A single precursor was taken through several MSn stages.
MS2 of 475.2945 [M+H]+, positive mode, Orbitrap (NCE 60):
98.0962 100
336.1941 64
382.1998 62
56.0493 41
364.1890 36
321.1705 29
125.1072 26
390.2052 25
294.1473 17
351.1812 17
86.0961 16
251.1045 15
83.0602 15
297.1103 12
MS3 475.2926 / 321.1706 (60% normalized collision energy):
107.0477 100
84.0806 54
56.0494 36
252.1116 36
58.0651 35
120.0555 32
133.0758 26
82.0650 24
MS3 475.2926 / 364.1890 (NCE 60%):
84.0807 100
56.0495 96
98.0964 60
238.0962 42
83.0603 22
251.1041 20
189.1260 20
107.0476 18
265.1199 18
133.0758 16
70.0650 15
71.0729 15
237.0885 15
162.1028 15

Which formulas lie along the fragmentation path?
C26H35N8O+, minus C7H13N gives C19H22N7O+
Suggest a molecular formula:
C26H34N8O
Compound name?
Lerociclib
Give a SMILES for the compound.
CC(C)N1CCN(c2ccc(Nc3ncc4cc5n(c4n3)C3(CCCCC3)CNC5=O)nc2)CC1
